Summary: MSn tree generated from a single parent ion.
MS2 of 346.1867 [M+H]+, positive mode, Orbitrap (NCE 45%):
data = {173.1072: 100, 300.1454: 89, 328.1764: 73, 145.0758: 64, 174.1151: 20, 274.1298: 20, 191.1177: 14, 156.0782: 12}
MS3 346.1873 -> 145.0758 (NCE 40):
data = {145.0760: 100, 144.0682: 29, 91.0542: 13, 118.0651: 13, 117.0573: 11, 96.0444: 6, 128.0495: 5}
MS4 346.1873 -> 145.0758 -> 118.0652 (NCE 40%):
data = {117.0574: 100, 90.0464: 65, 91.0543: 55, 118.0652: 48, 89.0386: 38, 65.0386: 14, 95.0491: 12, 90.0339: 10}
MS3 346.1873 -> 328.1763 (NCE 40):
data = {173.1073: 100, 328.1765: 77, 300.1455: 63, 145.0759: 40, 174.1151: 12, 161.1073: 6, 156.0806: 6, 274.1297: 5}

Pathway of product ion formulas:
C17H24N5O3+ -(C8H15N3O3)-> C9H9N2+ -(CHN)-> C8H8N+
C17H24N5O3+ -(H2O)-> C17H22N5O2+
FORMULA: C17H23N5O3
SMILES: COc1cc(OC)nc(NCc2ccnc(N3CCCC(O)C3)c2)n1
